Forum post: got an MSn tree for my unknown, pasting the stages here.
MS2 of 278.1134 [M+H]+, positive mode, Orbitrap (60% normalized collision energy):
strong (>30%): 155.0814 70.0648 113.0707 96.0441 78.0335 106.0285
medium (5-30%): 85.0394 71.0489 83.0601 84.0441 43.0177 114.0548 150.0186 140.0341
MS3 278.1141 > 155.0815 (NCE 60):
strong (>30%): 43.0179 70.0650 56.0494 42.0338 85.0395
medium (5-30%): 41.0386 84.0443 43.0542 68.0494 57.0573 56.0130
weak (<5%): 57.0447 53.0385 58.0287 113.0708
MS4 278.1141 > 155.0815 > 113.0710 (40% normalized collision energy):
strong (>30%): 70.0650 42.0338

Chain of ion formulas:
C13H16N3O4+ -(C6H5NO2)-> C7H11N2O2+ -(C2H2O)-> C5H9N2O+
FORMULA	C13H15N3O4
SMILES	CC(=O)NC1CCN(C(=O)c2ccc(C(=O)O)nc2)C1
